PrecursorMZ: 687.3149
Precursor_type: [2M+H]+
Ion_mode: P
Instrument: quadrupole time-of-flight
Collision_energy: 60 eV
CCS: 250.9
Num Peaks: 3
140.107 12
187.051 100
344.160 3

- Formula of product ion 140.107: C8H14NO+
- State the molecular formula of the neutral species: C18H21N3O4
- Structure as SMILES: Cc1nc(-c2cccc(C(=O)N3CCCCC3CCC(=O)O)c2)no1
- Record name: 3-{1-[3-(5-methyl-1,2,4-oxadiazol-3-yl)benzoyl]piperidin-2-yl}propanoic acid
